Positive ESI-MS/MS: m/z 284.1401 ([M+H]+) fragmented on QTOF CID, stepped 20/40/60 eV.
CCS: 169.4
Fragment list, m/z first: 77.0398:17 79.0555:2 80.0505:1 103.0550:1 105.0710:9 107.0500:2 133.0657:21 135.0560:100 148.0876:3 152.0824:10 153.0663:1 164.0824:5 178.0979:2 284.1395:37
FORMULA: C16H17N3O2
SMILES: O=C(NCC1Cc2ccccc2O1)c1cc(C2CC2)[nH]n1
